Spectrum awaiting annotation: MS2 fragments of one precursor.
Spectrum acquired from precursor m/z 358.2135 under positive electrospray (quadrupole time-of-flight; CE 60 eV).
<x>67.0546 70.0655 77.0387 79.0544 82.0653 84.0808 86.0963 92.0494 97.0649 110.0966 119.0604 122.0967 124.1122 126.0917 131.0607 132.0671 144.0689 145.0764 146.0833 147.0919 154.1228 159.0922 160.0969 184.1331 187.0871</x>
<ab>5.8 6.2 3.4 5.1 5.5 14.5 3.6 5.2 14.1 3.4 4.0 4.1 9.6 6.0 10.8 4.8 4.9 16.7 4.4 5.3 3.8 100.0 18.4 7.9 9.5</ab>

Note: [M+H]+ assumed; M = 358.2135 - 1.0073 = 357.2062 Da.
Candidate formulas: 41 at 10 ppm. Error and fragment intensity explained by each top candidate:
C13H27N9OS +0.8 ppm, 87%
C20H27N3O3 +2.7 ppm, 97%
C13H24FN9O2 +7.1 ppm, 88%
C15H25F2N7O -7.4 ppm, 88%
Fragment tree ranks C20H27N3O3 first (+2.7 ppm, RDBE 9).
Fragment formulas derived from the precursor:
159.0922 C10H11N2+, loss of C10H17NO3
145.0764 C9H9N2+, loss of C11H19NO3
131.0607 C8H7N2+, loss of C12H21NO3
97.0649 C6H9O+, loss of C14H19N3O2
84.0808 C5H10N+, loss of C15H18N2O3
Bond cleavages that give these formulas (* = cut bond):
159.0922 *Cn1c(CC)nc2ccccc21
145.0764 *n1c(CC)nc2ccccc21
97.0649 *CC1(*)CCOCC1
Spectrum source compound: CCc1nc2ccccc2n1CC(=O)N1CC(C)OC2(CCOCC2)C1, C20H27N3O3.
